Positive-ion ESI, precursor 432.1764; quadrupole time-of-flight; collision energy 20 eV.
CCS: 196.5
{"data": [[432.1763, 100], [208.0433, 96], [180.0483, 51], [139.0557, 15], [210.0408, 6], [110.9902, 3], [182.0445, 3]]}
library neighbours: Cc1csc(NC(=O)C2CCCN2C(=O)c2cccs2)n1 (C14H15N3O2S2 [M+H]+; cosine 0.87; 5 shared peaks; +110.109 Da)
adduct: [M+H]+
formula: C22H26FN3O3S
precursor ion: C22H27FN3O3S+
fragments: 180.0483 C9H10NOS+, 139.0557 C8H8FO+, 110.9902 C5H3OS+
name: 1-[(3-fluoro-4-methoxyphenyl)methyl]-4-[1-(thiophene-2-carbonyl)pyrrolidine-2-carbonyl]piperazine
smiles: COc1ccc(CN2CCN(C(=O)C3CCCN3C(=O)c3cccs3)CC2)cc1F
